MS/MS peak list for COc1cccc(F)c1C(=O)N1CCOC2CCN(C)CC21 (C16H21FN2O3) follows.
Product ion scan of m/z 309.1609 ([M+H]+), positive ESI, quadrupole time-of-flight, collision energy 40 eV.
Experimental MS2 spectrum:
[96.0814] 35, [110.0167] 28, [138.0121] 56, [152.0517] 38, [153.0354] 999,
[196.0783] 32
